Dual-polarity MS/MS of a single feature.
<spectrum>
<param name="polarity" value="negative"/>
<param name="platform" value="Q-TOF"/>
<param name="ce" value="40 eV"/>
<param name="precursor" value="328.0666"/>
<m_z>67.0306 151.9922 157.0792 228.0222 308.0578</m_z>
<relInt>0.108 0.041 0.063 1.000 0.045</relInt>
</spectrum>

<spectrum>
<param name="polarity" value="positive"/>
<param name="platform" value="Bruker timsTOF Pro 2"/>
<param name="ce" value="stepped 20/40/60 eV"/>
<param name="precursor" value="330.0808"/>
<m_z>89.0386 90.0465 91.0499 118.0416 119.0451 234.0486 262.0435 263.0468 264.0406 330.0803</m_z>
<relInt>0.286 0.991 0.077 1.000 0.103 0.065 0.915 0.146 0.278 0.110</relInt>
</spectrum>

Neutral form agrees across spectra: 329.0739 from 328.0666 as [M-H]-; 329.0735 from 330.0808 as [M+H]+.
formula	C17H13ClFN3O
fragments	from the [M-H]- precursor, 308.0578 C17H11ClN3O-, 228.0222 C13H7ClNO-, 151.9922 C7H3ClNO-, 67.0306 C3H3N2-
smiles	Fc1cc(Cl)ccc1NC(=O)c1ccc(Cn2cccn2)cc1
